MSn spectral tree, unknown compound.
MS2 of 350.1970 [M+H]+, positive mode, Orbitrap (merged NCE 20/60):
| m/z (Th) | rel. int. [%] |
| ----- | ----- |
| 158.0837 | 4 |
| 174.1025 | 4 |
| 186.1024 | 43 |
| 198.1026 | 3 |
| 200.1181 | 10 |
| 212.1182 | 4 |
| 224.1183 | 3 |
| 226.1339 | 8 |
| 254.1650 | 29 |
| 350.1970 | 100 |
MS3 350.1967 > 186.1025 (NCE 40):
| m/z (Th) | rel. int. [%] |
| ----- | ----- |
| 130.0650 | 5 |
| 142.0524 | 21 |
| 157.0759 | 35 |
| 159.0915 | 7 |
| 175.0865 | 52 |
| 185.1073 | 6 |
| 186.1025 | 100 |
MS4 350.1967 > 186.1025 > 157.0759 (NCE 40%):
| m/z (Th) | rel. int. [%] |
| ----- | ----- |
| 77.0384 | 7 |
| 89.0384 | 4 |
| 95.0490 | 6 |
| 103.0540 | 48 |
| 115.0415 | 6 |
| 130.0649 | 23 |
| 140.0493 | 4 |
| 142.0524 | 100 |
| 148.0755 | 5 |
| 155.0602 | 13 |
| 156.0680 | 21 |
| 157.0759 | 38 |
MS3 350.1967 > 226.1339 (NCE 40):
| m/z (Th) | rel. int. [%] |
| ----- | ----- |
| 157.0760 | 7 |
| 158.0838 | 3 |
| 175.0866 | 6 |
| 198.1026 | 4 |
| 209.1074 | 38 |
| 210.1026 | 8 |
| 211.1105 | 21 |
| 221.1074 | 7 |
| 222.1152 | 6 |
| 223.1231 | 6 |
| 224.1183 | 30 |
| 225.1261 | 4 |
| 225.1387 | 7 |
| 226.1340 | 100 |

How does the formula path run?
C20H24N5O+ -(C9H12N2O)-> C11H12N3+ -(CH3N)-> C10H9N2+
C20H24N5O+ -(C6H8N2O)-> C14H16N3+
{"formula": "C20H23N5O", "name": "2,4-dimethyl-7-{4-[(pyrazin-2-yloxy)methyl]piperidin-1-yl}-1,8-naphthyridine", "smiles": "c1(OCC2CCN(c3ccc4c(C)cc(C)nc4n3)CC2)cnccn1"}
